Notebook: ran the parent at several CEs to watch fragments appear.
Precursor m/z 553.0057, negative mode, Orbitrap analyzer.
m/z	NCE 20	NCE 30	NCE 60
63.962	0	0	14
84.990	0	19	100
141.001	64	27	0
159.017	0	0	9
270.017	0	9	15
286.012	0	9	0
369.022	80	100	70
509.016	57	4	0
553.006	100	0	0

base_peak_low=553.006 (C21H12ClF6N2O5S-); base_peak_high=84.990 (CF3O-)
Which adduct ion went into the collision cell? [M-H]-. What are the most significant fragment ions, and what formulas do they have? 509.016 C20H12ClF6N2O3S-, 141.001 C6H5O2S-, 84.990 CF3O-, 63.962 O2S-. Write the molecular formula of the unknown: C21H13ClF6N2O5S. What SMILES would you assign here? O=C(O)c1ccc(S(=O)(=O)N(Cc2ccc(OC(F)(F)F)cc2)c2ncc(C(F)(F)F)cc2Cl)cc1.
